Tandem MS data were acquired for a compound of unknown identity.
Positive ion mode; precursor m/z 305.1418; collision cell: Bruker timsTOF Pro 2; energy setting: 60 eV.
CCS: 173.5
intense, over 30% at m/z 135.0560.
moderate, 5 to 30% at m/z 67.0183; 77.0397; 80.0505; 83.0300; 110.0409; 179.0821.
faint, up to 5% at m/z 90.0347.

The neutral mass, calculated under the [M+H]+ assumption, is 305.1418 - 1.0073 = 304.1345 Da.
34 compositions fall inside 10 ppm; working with C15H17FN4O2 (+3.2 ppm; RDBE 9).
Which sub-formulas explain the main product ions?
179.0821 C9H11N2O2+, loss of C6H7FN2
110.0409 C6H5FN+, loss of C9H13N3O2
Annotation: CC1Cc2c(C(=O)NCc3ccc(F)cn3)n[nH]c2C(C)O1, C15H17FN4O2
